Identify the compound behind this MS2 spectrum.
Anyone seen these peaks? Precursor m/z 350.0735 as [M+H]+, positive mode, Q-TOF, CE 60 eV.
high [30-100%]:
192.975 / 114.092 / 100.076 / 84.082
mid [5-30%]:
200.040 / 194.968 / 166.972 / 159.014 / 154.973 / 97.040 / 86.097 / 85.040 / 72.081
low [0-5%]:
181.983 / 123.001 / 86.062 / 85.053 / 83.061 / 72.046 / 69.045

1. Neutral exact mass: 349.0652
2. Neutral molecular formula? C16H16ClN3O2S
3. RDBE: 10
4. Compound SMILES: CCN1CCOC(c2nnc(-c3sc4ccccc4c3Cl)o2)C1
